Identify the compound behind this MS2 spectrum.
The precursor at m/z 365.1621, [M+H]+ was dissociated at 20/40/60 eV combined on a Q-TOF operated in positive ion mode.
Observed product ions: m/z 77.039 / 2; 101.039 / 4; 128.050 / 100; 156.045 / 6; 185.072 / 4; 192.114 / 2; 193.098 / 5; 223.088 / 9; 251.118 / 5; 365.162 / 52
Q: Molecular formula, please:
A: C20H20N4O3
Q: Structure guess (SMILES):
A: COCc1nnc(C23CCC2CCN3C(=O)c2ccc3ccccc3n2)o1
